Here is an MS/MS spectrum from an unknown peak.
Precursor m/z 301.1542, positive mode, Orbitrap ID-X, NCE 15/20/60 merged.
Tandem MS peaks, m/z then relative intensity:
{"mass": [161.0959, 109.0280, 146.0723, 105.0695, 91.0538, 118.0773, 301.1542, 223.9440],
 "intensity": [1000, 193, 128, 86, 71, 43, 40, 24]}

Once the [M+H]+ adduct is accounted for, M = 301.1542 - 1.0073 = 300.1469 Da.
Neutral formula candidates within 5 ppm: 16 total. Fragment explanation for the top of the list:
C17H20N2O3 -1.6 ppm, 98%
C11H21N6O2P +1.9 ppm, 98%
C10H17FN8O2 +3.6 ppm, 98%
Tied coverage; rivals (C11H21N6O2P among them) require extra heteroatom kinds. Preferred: C17H20N2O3, -1.6 ppm, RDBE 9.
Product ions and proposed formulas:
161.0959 C11H13O+, loss of C6H8N2O2
146.0723 C10H10O+, loss of C7H11N2O2
118.0773 C9H10+, loss of C8H11N2O3
109.0280 C6H5O2+, loss of C11H16N2O
Rough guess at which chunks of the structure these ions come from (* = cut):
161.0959 *C(=O)c1ccc(C(C)(C)C)cc1
109.0280 *C(=O)c1ccoc1C
Record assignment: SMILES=N(NC(=O)c1ccc(C(C)(C)C)cc1)C(=O)c1ccoc1C; formula=C17H20N2O3
